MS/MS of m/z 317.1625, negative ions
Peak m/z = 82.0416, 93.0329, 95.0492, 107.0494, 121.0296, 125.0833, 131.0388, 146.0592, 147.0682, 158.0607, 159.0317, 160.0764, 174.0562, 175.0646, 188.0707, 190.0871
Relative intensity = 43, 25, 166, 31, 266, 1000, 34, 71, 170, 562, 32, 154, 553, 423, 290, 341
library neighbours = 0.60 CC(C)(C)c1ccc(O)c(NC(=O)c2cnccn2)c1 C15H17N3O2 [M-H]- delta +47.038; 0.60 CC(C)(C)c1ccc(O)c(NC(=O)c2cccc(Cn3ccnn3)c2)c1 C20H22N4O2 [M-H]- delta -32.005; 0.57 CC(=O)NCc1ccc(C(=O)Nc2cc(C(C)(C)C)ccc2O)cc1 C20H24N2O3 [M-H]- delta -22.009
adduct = [M-H]-
formula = C16H22N4O3
fragments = 190.0871 C11H12NO2-, 188.0707 C11H10NO2-, 158.0607 C10H8NO-, 125.0833 C5H9N4-, 121.0296 C7H5O2-
smiles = COc1ccc(OC)c(CCC(=O)N(C)Cc2nc(C)n[nH]2)c1
instrument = Bruker timsTOF Pro 2
collision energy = 40 eV
ccs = 175.8
